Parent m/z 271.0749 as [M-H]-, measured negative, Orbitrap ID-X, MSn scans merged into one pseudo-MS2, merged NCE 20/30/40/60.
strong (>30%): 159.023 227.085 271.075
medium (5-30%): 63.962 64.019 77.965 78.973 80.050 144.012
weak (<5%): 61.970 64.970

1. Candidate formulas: C17H11F3 (+3.3 ppm), C11H16N2O4S (-3.3 ppm), C15H8N6 (+4.2 ppm); 19 CHNOPSFCl formulas within 5 ppm
2. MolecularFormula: C11H16N2O4S
3. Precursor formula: C11H15N2O4S-
4. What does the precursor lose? CO2 (carbon dioxide) to 227.085
5. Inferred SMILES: Cn1ccc(S(=O)(=O)N2CCC(C(=O)O)CC2)c1
